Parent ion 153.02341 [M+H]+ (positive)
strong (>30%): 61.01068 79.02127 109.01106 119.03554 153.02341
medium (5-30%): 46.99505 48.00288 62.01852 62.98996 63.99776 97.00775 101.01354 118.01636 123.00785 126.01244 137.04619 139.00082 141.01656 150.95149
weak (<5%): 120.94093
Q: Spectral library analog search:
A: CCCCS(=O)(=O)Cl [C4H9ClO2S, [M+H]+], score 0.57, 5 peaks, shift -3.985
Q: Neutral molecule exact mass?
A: 152.0157
Q: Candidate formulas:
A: C6H10Cl2 (+1.2 ppm), C5H4N4S (+3.1 ppm)
Q: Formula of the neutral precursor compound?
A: C5H4N4S
Q: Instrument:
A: Orbitrap ID-X
Q: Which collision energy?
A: NCE 30%
